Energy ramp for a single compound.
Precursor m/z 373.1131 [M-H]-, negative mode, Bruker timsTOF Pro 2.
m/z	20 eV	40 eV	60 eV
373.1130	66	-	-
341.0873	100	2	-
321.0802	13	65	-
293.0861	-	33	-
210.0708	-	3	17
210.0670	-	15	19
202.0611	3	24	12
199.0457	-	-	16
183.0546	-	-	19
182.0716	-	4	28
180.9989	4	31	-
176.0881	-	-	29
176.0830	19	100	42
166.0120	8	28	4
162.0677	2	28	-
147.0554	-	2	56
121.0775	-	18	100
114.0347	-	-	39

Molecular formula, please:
C15H17F3N4O4
Top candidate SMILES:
COC(=O)C(CC(F)(F)F)NC(=O)Cc1c(C)nc2cc(=O)[nH]n2c1C
